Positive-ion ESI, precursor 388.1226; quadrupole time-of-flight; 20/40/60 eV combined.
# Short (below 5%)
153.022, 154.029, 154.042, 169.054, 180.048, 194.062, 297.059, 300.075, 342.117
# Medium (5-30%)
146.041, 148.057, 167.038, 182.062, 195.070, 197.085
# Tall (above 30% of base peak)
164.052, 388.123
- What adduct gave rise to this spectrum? [M+H]+
- Enter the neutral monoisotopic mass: 387.1150
- Molecular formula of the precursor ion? C20H20ClFN3O2+
- Which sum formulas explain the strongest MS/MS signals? 164.052 C9H7FNO+, 148.057 C9H7FN+, 146.041 C9H5FN+
- Composition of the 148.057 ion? C9H7FN+
- Precursor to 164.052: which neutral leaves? C11H13ClN2O
- Which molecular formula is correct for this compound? C20H19ClFN3O2
- What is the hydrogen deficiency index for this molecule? 12
- What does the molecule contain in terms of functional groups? amide, lactam, aniline nitrogen, benzene ring, aryl fluoride, aryl chloride
- SMILES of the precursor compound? CN1CCCN(C(=O)C2CC(=O)Nc3cc(F)ccc32)c2cc(Cl)ccc21
